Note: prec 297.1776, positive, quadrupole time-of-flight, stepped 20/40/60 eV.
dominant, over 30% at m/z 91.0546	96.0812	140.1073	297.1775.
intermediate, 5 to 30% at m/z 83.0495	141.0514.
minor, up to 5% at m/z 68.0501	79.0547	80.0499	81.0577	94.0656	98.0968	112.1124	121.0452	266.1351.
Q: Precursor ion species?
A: [M+H]+
Q: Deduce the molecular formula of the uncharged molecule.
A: C16H22F2N2O
Q: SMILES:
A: CN1CCC(CC(=O)NC(c2ccccc2)C(F)F)CC1
